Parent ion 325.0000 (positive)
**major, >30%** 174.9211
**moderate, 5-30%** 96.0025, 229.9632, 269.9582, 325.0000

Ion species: [M+H]+. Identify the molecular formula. C13H13BrN2OS. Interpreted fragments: 229.9632 C8H9BrNS+, 174.9211 C5H4BrS+, 96.0025 C5H4S+. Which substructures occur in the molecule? tertiary amine; pyridine; thiophene; aryl bromide. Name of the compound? 4-({1-[(5-bromothiophen-2-yl)methyl]azetidin-3-yl}oxy)pyridine. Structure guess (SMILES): Brc1ccc(CN2CC(Oc3ccncc3)C2)s1. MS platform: Orbitrap ID-X. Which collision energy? stepped or merged NCE 15/20/60.
